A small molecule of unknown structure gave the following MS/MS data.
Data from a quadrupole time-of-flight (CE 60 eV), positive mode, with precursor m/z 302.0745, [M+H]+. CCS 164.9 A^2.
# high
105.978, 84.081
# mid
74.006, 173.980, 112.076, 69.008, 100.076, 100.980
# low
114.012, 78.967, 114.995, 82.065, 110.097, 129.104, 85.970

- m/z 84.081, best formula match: C5H10N+
- Formula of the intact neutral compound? C10H15N5O2S2
- Index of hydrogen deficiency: 6
- What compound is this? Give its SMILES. N(C(=O)N1CCCC(C(N)=O)C1)c1nc(SC)ns1
